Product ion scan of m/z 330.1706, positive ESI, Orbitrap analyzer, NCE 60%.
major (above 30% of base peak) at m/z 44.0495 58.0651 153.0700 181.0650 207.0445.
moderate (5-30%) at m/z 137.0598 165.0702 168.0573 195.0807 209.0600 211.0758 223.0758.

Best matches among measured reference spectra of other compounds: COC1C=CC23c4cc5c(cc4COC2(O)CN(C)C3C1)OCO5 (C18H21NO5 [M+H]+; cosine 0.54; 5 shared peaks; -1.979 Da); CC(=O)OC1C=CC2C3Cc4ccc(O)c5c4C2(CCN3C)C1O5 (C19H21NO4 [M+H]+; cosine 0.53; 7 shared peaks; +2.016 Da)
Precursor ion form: [M+H]+
Neutral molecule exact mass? 329.1627
Empirical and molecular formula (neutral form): C19H23NO4
Label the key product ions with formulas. 195.0807 C14H11O+; 181.0650 C13H9O+; 153.0700 C12H9+; 58.0651 C3H8N+; 44.0495 C2H6N+
What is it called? Sinomenine
Resolved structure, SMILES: COc1ccc2c(c1O)C13CCN(C)C(C2)C1C=C(OC)C(=O)C3
